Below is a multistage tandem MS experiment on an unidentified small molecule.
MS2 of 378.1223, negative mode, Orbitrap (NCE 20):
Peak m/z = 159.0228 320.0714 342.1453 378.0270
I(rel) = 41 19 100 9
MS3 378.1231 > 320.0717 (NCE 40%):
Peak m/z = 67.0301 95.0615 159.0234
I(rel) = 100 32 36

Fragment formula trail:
C18H21ClN3O4- -(C2H6N2)-> C16H15ClNO4-
{"adduct": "[M+Cl]-", "formula": "C18H21N3O4", "smiles": "O=C(CN1C(=O)NC2(CCCC2)C1=O)NC1c2ccccc2CC1O"}
